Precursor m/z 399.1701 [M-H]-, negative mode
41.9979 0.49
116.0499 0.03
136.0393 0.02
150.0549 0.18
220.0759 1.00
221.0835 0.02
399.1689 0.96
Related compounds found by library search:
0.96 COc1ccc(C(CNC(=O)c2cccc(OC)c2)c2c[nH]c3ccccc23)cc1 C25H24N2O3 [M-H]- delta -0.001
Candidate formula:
C25H24N2O3
Peak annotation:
220.0759 C15H10NO-; 150.0549 C8H8NO2-; 41.9979 CNO-
Loss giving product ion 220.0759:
C10H13NO2
Output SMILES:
COc1ccc(C(CNC(=O)c2ccccc2OC)c2c[nH]c3ccccc23)cc1
Instrument:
Orbitrap ID-X
Energy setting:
stepped or merged NCE 20/45/60
